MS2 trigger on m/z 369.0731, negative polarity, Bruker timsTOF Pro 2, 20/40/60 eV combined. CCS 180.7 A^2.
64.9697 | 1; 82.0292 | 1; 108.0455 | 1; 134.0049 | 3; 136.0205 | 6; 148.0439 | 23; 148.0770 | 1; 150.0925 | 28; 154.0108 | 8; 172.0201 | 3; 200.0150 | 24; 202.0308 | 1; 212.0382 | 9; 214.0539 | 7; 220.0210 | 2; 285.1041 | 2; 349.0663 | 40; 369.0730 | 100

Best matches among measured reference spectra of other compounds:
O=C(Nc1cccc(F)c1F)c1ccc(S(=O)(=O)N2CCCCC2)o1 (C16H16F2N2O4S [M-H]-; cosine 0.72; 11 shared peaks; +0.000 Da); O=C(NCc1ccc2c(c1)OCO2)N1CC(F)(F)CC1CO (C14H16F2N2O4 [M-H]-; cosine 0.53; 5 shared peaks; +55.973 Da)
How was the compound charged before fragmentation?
[M-H]-
Monoisotopic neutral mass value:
370.0799
Formula:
C16H16F2N2O4S
Fragment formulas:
349.0663 C16H14FN2O4S-; 212.0382 C9H10NO3S-; 200.0150 C11H3FNO2-; 154.0108 C7H2F2NO-; 148.0439 C5H10NO2S-
What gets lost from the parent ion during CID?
FH (hydrogen fluoride) to 349.0663
Translate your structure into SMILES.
O=C(Nc1ccc(F)cc1F)c1ccc(S(=O)(=O)N2CCCCC2)o1
